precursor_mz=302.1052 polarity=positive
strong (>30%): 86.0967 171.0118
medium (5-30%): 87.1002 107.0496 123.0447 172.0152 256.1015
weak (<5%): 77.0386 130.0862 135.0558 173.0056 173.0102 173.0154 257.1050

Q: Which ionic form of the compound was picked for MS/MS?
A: [M+H]+
Q: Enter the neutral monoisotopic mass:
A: 301.0984
Q: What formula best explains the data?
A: C13H19NO5S
Q: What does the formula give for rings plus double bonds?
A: 5
Q: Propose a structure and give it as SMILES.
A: COc1ccc(S(=O)(=O)N(CC(=O)O)CC(C)C)cc1
Q: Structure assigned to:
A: 2-[N-(2-methylpropyl)-4-methoxybenzenesulfonamido]acetic acid
Q: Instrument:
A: Bruker timsTOF Pro 2
Q: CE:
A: 20 eV
Q: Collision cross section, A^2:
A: 161.9
